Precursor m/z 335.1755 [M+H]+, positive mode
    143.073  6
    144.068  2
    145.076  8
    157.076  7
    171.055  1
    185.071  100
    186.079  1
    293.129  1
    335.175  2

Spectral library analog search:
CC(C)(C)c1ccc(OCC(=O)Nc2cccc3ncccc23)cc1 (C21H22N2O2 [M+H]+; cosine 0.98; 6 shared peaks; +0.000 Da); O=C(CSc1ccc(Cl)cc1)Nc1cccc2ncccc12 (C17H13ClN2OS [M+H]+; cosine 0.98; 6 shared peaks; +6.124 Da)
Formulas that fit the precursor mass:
C21H22N2O2 (+0.3 ppm), C13H23F5N2O2 (+0.8 ppm), C14H27F4O2P (-0.8 ppm), C16H25F3N2S (-2.5 ppm); 20 CHNOPSFCl formulas within 5 ppm
Q: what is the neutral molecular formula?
C21H22N2O2
Which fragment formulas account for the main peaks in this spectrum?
185.071 C11H9N2O+, 157.076 C10H9N2+, 145.076 C9H9N2+
Count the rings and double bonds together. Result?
12
Output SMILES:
Cc1ccc(C(C)C)c(OCC(=O)Nc2cccc3ncccc23)c1
MS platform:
Orbitrap ID-X
Collision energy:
NCE 45
